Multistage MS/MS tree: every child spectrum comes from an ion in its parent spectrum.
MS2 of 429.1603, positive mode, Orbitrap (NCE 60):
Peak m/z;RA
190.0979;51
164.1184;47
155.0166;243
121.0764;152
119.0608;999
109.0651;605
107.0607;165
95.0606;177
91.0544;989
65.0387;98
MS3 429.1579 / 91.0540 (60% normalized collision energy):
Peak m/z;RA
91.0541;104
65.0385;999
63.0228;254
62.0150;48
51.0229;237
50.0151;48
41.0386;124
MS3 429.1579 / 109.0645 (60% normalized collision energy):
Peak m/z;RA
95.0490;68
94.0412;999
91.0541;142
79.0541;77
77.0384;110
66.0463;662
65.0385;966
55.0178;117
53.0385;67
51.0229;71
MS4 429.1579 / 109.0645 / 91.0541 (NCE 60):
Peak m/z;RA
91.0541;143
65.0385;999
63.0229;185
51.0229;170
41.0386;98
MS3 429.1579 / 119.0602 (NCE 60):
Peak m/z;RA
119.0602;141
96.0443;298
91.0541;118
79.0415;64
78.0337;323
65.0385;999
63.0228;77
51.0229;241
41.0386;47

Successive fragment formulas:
C21H25N4O4S+, minus C14H18N4O4S gives C7H7+
C21H25N4O4S+, minus C14H16N4O3S gives C7H9O+, minus H2O gives C7H7+
C21H25N4O4S+, minus C14H18N2O4S gives C7H7N2+
{"adduct": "[M+H]+", "formula": "C21H24N4O4S", "smiles": "Cc1ccc(S(=O)(=O)N2C(=O)CCC2C(=O)N2CCN(c3ccccn3)CC2)cc1", "name": "1-(4-METHYLBENZENESULFONYL)-5-[4-(PYRIDIN-2-YL)PIPERAZINE-1-CARBONYL]PYRROLIDIN-2-ONE"}
